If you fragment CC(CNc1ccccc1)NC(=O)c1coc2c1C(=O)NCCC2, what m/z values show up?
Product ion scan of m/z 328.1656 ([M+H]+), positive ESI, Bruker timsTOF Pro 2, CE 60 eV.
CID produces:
77.0391	20	C6H5+
104.0499	50	C7H6N+
106.0291	16	C6H4NO+
106.0655	7	C7H8N+
118.0658	19	C8H8N+
131.0246	38	C7H3N2O+
131.0609	37	C8H7N2+
132.0449	54	C8H6NO+
134.0241	35	C7H4NO2+
134.0968	10	C9H12N+
141.0450	8	C9H5N2+
150.0195	13	C7H4NO3+
159.0560	56	C9H7N2O+
160.0399	71	C9H6NO2+
177.0669	100	C9H9N2O2+
178.0546	37	C12H6N2+
